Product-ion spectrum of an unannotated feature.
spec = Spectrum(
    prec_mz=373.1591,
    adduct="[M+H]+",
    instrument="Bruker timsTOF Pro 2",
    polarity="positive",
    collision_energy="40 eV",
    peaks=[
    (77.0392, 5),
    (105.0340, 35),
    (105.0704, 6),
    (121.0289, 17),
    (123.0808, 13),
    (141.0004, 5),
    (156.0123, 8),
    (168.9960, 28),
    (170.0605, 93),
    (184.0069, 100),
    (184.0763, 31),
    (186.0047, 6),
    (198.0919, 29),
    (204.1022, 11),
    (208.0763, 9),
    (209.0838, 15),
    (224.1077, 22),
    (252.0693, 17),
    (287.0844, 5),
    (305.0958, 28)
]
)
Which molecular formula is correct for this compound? C20H24N2O3S
Propose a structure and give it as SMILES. Cc1cccc(NC(=O)c2cccc(S(=O)(=O)NC3CCCC3)c2)c1C
So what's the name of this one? 3-(cyclopentylsulfamoyl)-N-(2,3-dimethylphenyl)benzamide
